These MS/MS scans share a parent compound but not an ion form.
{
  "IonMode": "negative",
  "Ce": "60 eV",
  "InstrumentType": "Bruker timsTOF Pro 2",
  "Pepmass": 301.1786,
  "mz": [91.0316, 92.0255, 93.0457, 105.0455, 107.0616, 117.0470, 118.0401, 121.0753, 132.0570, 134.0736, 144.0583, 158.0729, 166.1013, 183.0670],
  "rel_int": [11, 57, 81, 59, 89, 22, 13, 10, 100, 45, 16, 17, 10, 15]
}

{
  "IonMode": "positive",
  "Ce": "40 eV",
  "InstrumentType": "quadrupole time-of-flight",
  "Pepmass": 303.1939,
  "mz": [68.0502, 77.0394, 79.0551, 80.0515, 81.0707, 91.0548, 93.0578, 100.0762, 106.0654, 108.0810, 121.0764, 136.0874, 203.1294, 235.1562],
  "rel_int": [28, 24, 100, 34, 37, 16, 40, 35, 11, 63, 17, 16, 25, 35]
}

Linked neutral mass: 302.1859 from 301.1786 as [M-H]-; 302.1866 from 303.1939 as [M+H]+
FORMULA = C15H22N6O
FRAGMENTS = from the [M-H]- precursor, 132.0570 C7H6N3-; 107.0616 C6H7N2-; 105.0455 C6H5N2-; 93.0457 C5H5N2-; 92.0255 C4H2N3-
SMILES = COC1CC(c2ncc[nH]2)N(Cc2cn(CC3CC3)nn2)C1
NAME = 1-(cyclopropylmethyl)-4-{[(4R)-2-(1H-imidazol-2-yl)-4-methoxypyrrolidin-1-yl]methyl}-1H-1,2,3-triazole
